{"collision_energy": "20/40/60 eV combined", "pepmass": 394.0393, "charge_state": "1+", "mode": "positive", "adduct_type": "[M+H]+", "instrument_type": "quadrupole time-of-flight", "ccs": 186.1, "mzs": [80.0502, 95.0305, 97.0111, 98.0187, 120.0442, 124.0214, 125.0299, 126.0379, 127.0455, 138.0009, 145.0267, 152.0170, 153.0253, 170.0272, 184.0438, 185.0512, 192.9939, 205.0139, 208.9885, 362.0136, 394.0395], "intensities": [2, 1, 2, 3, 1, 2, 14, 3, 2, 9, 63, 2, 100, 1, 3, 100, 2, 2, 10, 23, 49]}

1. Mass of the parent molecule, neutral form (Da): 393.0316
2. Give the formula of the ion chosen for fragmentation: C15H15F3NO4S2+
3. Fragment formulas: 362.0136 C14H11F3NO3S2+; 145.0267 C7H4F3+; 125.0299 C6H7NS+
4. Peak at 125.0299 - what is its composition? C6H7NS+
5. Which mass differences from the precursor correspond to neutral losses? CH4O (methanol) to 362.0136
6. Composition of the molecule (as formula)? C15H14F3NO4S2
7. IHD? 8
8. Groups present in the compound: ester; methoxy; aniline nitrogen; sulfonamide; benzene ring; thiophene; trifluoromethyl
9. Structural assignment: COC(=O)c1c(NS(=O)(=O)c2ccccc2C(F)(F)F)sc(C)c1C
